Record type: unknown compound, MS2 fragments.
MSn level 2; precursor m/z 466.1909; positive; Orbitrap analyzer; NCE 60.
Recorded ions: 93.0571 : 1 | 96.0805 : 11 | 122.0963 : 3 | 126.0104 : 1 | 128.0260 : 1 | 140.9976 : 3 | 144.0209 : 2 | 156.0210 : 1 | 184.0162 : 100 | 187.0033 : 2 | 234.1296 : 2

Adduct [M+H]+ -> M = 466.1909 - 1.0073 = 465.1836 Da
109 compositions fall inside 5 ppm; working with C23H29ClFN3O4 (+1.2 ppm; RDBE 10).
Given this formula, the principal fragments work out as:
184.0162 C8H7ClNO2+, loss of C15H23FN2O2
122.0963 C8H12N+, loss of C15H18ClFN2O4
96.0805 C6H10N+, loss of C17H20ClFN2O4
Give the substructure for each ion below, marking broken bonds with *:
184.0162 *C(=O)c1cc(Cl)c(N)cc1OC
Which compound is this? cisapride, C23H29ClFN3O4, SMILES COc1cc(N)c(Cl)cc1C(=O)NC1CCN(CCCOc2ccc(F)cc2)CC1OC.
Is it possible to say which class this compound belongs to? Benzoic acids and derivatives
